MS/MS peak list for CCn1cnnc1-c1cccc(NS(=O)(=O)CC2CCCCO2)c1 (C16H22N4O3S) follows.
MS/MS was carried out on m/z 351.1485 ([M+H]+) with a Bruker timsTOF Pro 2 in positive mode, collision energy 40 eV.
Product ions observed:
peak_mz: 188.1064; 160.0772; 161.0887; 187.0985; 351.1496; 173.0828; 133.0646
int: 100; 13; 13; 12; 4; 3; 3
annotation: -; -; -; C10H11N4+; C16H23N4O3S+; C9H9N4+; -
